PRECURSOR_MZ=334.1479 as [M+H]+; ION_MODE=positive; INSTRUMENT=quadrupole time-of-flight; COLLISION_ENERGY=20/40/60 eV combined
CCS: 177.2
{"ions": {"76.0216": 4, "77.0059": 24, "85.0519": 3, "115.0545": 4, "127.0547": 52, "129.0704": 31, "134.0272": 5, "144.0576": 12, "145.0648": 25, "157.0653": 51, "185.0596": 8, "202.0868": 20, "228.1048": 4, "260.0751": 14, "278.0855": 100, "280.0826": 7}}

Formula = C18H23NO3S
Smiles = CC(C)(C)S(=O)CCNC(=O)COc1ccc2ccccc2c1
